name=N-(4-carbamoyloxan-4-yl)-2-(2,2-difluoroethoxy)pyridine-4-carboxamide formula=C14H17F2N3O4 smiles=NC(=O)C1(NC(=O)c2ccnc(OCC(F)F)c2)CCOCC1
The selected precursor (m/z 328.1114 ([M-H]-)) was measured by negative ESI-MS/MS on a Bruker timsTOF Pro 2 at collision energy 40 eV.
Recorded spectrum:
Intense (30-100%): 93.022 / 118.030 / 138.036 / 158.043 / 169.062 | Moderate (5-30%): 90.035 / 219.077 / 253.079 / 285.105 / 310.101 / 328.110
Collision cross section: 176.5
